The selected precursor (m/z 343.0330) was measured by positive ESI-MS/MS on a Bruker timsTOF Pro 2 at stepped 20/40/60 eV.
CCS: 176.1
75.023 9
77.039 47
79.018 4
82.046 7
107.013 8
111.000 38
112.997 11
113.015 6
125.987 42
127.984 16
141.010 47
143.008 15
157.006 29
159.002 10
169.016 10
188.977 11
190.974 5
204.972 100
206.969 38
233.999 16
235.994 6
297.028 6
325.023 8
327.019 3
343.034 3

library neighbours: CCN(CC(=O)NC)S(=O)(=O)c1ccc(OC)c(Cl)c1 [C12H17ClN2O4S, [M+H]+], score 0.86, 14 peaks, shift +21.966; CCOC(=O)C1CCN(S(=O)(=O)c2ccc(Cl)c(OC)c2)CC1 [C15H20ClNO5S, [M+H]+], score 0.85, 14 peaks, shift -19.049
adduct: [M+H]+
candidate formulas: C11H13ClF2N2O4S (+1.3 ppm), C9H13Cl2FN6OS (+7.2 ppm), C17H11ClN2O2S (+8.0 ppm); 143 CHNOPSFCl formulas within 10 ppm
formula: C11H13ClF2N2O4S
precursor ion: C11H14ClF2N2O4S+
rdbe: 5
name: 2-(3-chloro-4-methoxybenzenesulfonamido)-N-(2,2-difluoroethyl)acetamide
smiles: N(CC(F)F)C(=O)CNS(=O)(=O)c1ccc(OC)c(Cl)c1
